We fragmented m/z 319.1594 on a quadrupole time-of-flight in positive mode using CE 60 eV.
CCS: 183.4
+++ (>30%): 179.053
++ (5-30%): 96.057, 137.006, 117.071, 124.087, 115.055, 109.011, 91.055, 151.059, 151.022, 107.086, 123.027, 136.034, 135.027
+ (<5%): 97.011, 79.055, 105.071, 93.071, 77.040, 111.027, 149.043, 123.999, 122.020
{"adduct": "[M+H]+", "formula": "C16H22N4OS", "smiles": "CC1CCc2sc(C(=O)NCCc3nncn3CC)cc2C1"}
